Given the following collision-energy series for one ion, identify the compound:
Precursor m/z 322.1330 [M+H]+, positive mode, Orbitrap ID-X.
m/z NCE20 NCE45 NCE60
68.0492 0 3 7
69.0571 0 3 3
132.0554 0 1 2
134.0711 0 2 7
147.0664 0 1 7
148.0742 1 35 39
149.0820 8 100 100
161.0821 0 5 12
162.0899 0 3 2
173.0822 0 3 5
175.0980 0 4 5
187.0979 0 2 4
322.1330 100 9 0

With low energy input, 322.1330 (C14H20N5O2S+) is the prominent product ion; with high energy input, 149.0820 (C7H9N4+) is.
FRAGMENTS: 161.0821 C8H9N4+; 149.0820 C7H9N4+; 148.0742 C7H8N4+
FORMULA: C14H19N5O2S
SMILES: Cc1cc2c(N3CCN(S(=O)(=O)C4CC4)CC3)nccn2n1
